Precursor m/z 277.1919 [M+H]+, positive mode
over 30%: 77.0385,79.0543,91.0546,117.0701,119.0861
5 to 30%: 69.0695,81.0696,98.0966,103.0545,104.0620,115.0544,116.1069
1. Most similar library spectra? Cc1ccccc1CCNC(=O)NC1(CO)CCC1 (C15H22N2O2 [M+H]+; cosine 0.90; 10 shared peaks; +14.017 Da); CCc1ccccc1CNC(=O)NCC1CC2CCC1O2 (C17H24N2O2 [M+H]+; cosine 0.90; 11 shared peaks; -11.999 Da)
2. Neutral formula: C16H24N2O2
3. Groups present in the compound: alcohol; urea; benzene ring; pyrrolidine
4. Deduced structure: Cc1cccc(CCNC(=O)N2CCC(CCO)C2)c1
5. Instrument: Bruker timsTOF Pro 2
6. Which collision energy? 60 eV
7. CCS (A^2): 165.0
